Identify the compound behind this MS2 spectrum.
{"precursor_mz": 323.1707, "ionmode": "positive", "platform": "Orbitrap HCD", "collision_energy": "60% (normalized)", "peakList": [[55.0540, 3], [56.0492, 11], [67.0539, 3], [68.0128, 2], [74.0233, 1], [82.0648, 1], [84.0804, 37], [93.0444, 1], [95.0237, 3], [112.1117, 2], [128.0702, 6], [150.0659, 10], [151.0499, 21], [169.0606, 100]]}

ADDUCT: [M+H]+
FORMULA: C15H22N4O4
SMILES: CCOC(=O)N1CCC(NC(=O)c2cc3n(n2)CCCO3)CC1
